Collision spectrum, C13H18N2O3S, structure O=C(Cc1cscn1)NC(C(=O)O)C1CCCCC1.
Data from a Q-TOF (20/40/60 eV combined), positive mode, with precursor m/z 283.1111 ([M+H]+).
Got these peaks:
- tall (30-100%): 98.0062 [C4H4NS+],143.0278 [C5H7N2OS+],237.1061 [C12H17N2OS+]
- medium (5-30%): 70.9955,95.0860 [C7H11+],112.1126 [C7H14N+],126.0012 [C5H4NOS+],283.1116 [C13H19N2O3S+]
Collision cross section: 170.1
